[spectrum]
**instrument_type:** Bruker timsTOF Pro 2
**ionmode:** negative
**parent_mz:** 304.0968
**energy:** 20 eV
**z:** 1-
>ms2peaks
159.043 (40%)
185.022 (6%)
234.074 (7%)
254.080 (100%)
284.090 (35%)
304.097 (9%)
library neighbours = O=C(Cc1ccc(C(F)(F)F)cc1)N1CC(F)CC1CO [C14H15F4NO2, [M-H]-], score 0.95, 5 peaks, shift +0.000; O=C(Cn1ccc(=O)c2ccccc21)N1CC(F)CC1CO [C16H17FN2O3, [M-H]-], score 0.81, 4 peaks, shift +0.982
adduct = [M-H]-
neutral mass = 305.1039
candidate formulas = C14H15F4NO2 (+0.6 ppm), C8H17F2N3O7 (+2.0 ppm), C7H12F5N7O (+5.7 ppm), C15H19N3S2 (+6.7 ppm), C14H15N3O5 (+9.5 ppm); 46 CHNOPSFCl formulas within 10 ppm
formula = C14H15F4NO2
fragments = 284.090 C14H13F3NO2-; 254.080 C13H11F3NO-; 159.043 C8H6F3-
smiles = O=C(Cc1cccc(C(F)(F)F)c1)N1CC(F)CC1CO
